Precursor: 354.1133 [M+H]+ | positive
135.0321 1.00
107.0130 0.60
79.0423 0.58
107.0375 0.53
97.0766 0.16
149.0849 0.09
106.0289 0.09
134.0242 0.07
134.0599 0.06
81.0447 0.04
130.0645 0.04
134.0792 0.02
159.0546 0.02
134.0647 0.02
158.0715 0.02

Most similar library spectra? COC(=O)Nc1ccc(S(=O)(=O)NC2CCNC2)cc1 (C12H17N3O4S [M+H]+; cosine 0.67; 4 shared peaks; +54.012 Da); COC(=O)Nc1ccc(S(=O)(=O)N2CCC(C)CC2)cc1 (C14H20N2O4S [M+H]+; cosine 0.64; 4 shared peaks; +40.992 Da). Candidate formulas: C8H16F5N7OS (+0.9 ppm), C20H16FNO4 (-0.9 ppm), C15H19N3O5S (+4.2 ppm), C16H20NO6P (+9.1 ppm); 92 CHNOPSFCl formulas within 10 ppm. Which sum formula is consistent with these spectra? C15H19N3O5S. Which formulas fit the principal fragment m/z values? 135.0321 C7H5NO2+, 107.0130 C6H3O2+, 79.0423 C5H5N+. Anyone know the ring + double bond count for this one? 8. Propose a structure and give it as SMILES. C(C)(C)Oc1c(NS(=O)(=O)c2c(C)cnn2C)cccc1C(=O)O. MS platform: Bruker timsTOF Pro 2. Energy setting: 60 eV. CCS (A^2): 245.9.
